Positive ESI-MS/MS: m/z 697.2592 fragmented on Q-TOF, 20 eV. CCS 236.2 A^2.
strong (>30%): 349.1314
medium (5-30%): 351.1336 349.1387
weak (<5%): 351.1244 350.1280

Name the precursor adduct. [2M+H]+
Which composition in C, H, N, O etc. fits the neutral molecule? C16H20N4O3S
